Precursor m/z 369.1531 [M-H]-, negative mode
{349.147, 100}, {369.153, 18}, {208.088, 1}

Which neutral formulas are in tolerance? C20H20F2N4O (-0.4 ppm), C15H20F6N4 (+3.1 ppm), C21H29Cl2F (-7.2 ppm); 82 CHNOPSFCl formulas within 10 ppm. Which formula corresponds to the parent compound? C20H20F2N4O. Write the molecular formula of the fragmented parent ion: C20H19F2N4O-. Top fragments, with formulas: 349.147 C20H18FN4O-. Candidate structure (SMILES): O=C(NCC1CCC(F)(F)C1)c1ccc(Cn2nnc3ccccc32)cc1. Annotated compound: 4-[(1H-1,2,3-benzotriazol-1-yl)methyl]-N-[(3,3-difluorocyclopentyl)methyl]benzamide. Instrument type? Bruker timsTOF Pro 2. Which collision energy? 20 eV. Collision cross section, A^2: 203.7.
